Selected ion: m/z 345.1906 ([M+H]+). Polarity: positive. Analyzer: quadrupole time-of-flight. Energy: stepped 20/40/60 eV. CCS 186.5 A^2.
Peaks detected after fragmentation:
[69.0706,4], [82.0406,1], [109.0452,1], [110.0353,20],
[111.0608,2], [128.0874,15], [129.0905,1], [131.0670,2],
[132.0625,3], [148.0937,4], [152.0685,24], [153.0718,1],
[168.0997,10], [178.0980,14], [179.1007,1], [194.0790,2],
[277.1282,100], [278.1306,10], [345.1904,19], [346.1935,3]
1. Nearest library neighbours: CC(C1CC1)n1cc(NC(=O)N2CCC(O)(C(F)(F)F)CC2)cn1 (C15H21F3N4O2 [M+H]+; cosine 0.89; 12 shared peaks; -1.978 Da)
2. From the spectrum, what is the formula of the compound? C16H23F3N4O
3. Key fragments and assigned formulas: 277.1282 C11H16F3N4O+, 152.0685 C6H9F3N+, 110.0353 C4H4N3O+
4. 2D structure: CC(C1CC1)n1cc(NC(=O)N2CCC(C(F)(F)F)C2(C)C)cn1
